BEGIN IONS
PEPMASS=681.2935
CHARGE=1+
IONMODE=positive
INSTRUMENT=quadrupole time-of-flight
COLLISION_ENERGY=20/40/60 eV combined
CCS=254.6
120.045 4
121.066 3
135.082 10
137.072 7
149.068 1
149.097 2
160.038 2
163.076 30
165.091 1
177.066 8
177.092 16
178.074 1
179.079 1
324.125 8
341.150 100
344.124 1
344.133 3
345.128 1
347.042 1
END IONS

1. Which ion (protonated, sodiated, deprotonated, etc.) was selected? [2M+H]+
2. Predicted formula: C19H20N2O4
3. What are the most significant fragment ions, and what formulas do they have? 341.150 C19H21N2O4+, 324.125 C19H18NO4+, 177.092 C11H13O2+, 163.076 C10H11O2+, 135.082 C9H11O+
4. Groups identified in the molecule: amide, methoxy, benzene ring
5. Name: 4-{2-[4-methoxy-2-(prop-2-en-1-yl)phenoxy]acetamido}benzamide
6. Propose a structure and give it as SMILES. C=CCc1cc(OC)ccc1OCC(=O)Nc1ccc(C(N)=O)cc1
